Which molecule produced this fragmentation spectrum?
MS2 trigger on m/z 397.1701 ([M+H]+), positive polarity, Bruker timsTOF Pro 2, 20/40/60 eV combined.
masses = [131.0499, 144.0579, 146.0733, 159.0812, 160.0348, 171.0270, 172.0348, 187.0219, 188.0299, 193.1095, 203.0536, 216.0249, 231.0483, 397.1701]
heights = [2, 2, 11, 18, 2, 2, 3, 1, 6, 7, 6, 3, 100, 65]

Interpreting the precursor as [M+H]+ gives M = 397.1701 - 1.0073, i.e. 396.1628 Da.
Elemental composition C21H24N4O2S (+2.1 ppm, RDBE 12), picked from 120 formulas within 10 ppm.
Taking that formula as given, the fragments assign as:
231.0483 C13H11O2S+, loss of C8H14N4
203.0536 C12H11OS+, loss of C9H14N4O
193.1095 C9H13N4O+, loss of C12H12OS
Conclusion: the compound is COc1ccc(-c2cc(C(=O)N3CCN(c4nccn4C)CC3)sc2C)cc1, formula C21H24N4O2S.
